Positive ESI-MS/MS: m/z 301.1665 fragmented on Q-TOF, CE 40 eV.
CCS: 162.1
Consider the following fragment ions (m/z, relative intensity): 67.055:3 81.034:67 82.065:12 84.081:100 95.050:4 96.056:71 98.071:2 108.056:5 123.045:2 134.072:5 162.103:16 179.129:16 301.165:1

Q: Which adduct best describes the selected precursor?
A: [M+H]+
Q: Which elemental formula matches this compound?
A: C16H20N4O2
Q: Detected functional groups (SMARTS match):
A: amide, aniline nitrogen, piperidine, furan
Q: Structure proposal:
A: O=C(CCc1ccco1)N1CCC(Nc2cccnn2)CC1
